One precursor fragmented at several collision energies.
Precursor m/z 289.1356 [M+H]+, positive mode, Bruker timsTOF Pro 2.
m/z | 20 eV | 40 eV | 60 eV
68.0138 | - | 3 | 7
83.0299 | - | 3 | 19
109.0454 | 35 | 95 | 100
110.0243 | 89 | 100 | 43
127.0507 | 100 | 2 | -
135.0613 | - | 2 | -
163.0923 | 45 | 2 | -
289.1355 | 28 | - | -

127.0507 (C5H7N2O2+) dominates at low energy and 109.0454 (C7H6F+) at high energy.
List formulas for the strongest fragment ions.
163.0923 C11H12F+; 127.0507 C5H7N2O2+; 110.0243 C5H4NO2+; 109.0454 C7H6F+
What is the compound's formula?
C16H17FN2O2
SMILES:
c1(C(=O)NC2CCC(c3cccc(F)c3)C2)ncoc1C
